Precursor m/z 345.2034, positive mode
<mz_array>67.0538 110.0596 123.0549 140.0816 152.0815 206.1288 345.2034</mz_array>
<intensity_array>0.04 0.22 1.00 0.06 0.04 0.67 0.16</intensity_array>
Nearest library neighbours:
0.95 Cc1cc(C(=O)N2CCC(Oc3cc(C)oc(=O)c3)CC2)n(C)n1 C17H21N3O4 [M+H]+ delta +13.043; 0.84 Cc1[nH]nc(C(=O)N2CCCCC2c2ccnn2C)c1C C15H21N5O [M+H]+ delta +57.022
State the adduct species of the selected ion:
[M+H]+
If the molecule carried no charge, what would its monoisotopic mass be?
344.1961
Molecular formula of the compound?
C17H24N6O2
Annotated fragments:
206.1288 C11H16N3O+; 152.0815 C7H10N3O+; 140.0816 C6H10N3O+; 123.0549 C6H7N2O+; 110.0596 C6H8NO+; 67.0538 C5H7+
What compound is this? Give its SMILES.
CCOc1nccnc1NC1CCN(C(=O)c2ccnn2CC)CC1
Exam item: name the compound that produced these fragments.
3-ETHOXY-N-[1-(1-ETHYL-1H-PYRAZOLE-5-CARBONYL)PIPERIDIN-4-YL]PYRAZIN-2-AMINE
Instrument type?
Orbitrap ID-X
CE:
NCE 30
